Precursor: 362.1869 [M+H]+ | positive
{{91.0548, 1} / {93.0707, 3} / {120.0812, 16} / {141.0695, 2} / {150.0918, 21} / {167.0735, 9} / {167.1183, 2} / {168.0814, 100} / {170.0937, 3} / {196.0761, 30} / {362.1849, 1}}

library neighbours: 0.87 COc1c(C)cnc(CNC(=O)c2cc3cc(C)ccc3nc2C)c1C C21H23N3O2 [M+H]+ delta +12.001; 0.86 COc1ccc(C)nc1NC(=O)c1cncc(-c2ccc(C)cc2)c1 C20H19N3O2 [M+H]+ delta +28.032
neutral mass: 361.1790
candidate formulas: C22H23N3O2 (+1.7 ppm), C17H23F4N3O (+5.3 ppm), C16H31ClF3NS (-6.0 ppm), C11H25F2N5O6 (+6.5 ppm), C17H21F2N7 (-8.4 ppm); 58 CHNOPSFCl formulas within 10 ppm
formula: C22H23N3O2
smiles: C(NC(=O)c1c2c(nc3ccccc13)CCC2)c1ncc(C)c(OC)c1C
instrument: Bruker timsTOF Pro 2
collision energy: 40 eV
ccs: 193.7
